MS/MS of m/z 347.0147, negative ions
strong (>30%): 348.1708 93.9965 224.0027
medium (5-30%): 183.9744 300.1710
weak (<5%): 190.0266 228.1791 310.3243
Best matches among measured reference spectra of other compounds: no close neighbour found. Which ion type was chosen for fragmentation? [M-H]-. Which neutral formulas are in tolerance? C11H12ClF3O7 (-1.1 ppm), C12H14Cl2N4O2S (+1.5 ppm), C20H6F2O4 (-4.1 ppm), C13H9ClN6O2S (+6.8 ppm), C14H10FN4O2PS (-7.6 ppm); 137 CHNOPSFCl formulas within 10 ppm. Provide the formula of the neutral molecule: C12H14Cl2N4O2S. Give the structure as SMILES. CC(C)(NS(C)(=O)=O)c1cn(-c2cc(Cl)cc(Cl)c2)nn1. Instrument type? Bruker timsTOF Pro 2. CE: 20 eV. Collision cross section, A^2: 195.1.
